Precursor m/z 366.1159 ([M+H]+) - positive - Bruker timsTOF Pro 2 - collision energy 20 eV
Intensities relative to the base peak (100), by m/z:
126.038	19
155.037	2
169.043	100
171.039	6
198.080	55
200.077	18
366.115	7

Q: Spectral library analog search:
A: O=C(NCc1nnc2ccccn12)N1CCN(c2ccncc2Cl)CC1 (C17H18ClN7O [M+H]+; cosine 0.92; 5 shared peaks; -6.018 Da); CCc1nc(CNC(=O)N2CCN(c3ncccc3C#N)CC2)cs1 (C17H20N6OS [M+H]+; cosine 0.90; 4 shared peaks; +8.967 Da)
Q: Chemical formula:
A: C16H20ClN5OS
Q: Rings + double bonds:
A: 9
Q: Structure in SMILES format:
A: Cc1sc(CNC(=O)N2CCN(c3ccc(Cl)cn3)CC2)nc1C
